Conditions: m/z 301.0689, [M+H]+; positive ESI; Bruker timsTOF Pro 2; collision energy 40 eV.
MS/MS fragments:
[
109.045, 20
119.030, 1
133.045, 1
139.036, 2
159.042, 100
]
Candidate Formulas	C17H13FO2S (-1.4 ppm), C15H7F3N4 (-2.2 ppm), C14H11F3O4 (+2.3 ppm), C9H12ClF3N4O2 (+5.1 ppm), C14H14F2O3S (-5.2 ppm); 63 CHNOPSFCl formulas within 10 ppm
Formula	C14H11F3O4
Smiles	O=c1cc(CO)occ1OCc1ccccc1C(F)(F)F
